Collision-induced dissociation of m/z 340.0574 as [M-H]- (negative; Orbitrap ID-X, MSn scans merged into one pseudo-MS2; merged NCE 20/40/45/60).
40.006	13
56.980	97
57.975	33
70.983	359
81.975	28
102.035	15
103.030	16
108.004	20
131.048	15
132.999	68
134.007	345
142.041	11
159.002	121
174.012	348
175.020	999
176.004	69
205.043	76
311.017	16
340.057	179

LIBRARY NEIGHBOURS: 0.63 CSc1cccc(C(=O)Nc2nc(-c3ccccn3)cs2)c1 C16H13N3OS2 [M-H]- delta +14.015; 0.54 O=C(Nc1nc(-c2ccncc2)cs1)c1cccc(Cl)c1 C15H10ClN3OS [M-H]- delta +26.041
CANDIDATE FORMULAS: C14H13F2N3O3S (+0.3 ppm), C11H18Cl2FN5S (+0.8 ppm), C17H15N3OS2 (-2.9 ppm), C9H17ClFN7S2 (-3.7 ppm); 49 CHNOPSFCl formulas within 5 ppm
FORMULA: C17H15N3OS2
SMILES: c1cc(SCC)ccc1C(=O)Nc1nc(-c2cccnc2)cs1
